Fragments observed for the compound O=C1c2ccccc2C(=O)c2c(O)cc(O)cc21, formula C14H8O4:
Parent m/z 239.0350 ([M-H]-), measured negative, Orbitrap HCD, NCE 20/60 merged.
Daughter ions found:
faint (up to 5%): 197.023
moderate (5 to 30%): 195.044 [C13H7O2-], 167.049 [C12H7O-], 210.031 [C13H6O3-]
intense (over 30%): 239.035 [C14H7O4-], 211.039 [C13H7O3-]
